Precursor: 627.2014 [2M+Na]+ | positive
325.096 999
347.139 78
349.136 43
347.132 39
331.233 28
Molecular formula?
C16H15FN2O3
Which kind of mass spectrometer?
Bruker timsTOF Pro 2
CE:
20 eV
Collision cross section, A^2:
235.4
